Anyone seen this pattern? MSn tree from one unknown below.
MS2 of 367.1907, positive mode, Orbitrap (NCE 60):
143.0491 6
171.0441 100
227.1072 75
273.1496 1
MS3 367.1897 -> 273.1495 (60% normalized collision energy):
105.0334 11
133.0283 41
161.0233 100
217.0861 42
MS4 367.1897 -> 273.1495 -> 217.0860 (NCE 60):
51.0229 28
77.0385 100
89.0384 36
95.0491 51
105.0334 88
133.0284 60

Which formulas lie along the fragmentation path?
C23H27O4+ -(C6H6O)-> C17H21O3+ -(C4H8)-> C13H13O3+
1. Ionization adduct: [M+H]+
2. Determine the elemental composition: C23H26O4
3. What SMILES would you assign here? CC1(C)CC(=O)C(C2C3=C(CC(C)(C)CC3=O)Oc3ccccc32)C(=O)C1
